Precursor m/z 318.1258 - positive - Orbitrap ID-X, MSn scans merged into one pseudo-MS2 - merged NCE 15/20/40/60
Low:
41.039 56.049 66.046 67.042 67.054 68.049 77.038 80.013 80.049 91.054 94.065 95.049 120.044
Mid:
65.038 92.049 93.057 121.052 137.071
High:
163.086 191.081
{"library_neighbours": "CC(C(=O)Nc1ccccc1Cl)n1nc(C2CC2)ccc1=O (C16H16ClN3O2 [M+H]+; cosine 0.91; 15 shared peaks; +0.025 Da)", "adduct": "[M+H]+", "formula": "C16H19N3O2S", "smiles": "CC(C(=O)NCCc1cccs1)n1nc(C2CC2)ccc1=O"}
